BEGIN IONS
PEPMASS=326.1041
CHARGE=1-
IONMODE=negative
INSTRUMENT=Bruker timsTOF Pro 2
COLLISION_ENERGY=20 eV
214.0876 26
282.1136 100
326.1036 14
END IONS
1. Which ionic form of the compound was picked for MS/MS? [M-H]-
2. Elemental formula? C18H17NO5
3. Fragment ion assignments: 282.1136 C17H16NO3-; 214.0876 C13H12NO2-
4. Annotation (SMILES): COc1cccc(Oc2ccc(NC(=O)C3(C(=O)O)CC3)cc2)c1
